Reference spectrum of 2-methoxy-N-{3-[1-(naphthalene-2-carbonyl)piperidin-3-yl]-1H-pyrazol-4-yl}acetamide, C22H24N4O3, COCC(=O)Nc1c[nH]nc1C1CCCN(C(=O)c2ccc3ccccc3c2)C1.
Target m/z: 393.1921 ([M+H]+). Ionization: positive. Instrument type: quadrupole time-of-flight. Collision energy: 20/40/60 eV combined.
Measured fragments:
127.055 = 68 "C10H7+", 155.050 = 100 "C11H7O+", 189.114 = 3 "C10H13N4+", 221.140 = 5 "C11H17N4O+", 393.193 = 56 "C22H25N4O3+"
